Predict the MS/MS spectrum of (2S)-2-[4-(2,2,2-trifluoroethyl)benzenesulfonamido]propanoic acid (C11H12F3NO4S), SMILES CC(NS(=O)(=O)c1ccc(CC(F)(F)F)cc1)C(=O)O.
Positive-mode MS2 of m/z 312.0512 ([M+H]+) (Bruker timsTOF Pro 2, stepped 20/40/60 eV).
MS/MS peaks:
99.023 13
109.045 100
139.035 37
159.042 39
187.048 14
223.002 69
266.038 20
266.047 52
